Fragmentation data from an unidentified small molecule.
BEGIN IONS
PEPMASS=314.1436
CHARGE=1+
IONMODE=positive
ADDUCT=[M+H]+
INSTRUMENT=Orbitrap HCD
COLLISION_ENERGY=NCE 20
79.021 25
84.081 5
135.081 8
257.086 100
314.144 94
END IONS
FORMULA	C16H19N5S
CLASS	Organoheterocyclic compounds > Diazinanes > Piperazines
SMILES	Cc1nc(N2CCN(C)CC2)nc2c1Nc1ccccc1S2
